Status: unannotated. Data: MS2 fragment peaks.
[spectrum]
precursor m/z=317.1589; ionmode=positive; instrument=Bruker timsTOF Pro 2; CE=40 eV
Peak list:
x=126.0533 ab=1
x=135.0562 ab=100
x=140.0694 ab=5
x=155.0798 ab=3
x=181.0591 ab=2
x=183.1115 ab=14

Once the [M+H]+ adduct is accounted for, M = 317.1589 - 1.0073 = 316.1516 Da.
Q: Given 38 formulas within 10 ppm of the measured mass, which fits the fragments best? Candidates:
C14H19F3N4O +1.7 ppm, 100%
C12H16N10O +2.4 ppm, 100%
C11H20N6O5 +6.7 ppm, 100%
Fragment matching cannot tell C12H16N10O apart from C14H19F3N4O; the correct formula is C14H19F3N4O (+1.7 ppm, RDBE 6).
Going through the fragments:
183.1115 C7H14F3N2+, loss of C7H6N2O
140.0694 C5H9F3N+, loss of C9H11N3O
135.0562 C7H7N2O+, loss of C7H13F3N2
Fragment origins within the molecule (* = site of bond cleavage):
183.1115 *N1CCCN(CC(F)(F)F)CC1
135.0562 *C(=O)Nc1ccnc(C)c1
The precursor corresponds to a C14H19F3N4O species with structure Cc1cc(NC(=O)N2CCCN(CC(F)(F)F)CC2)ccn1.
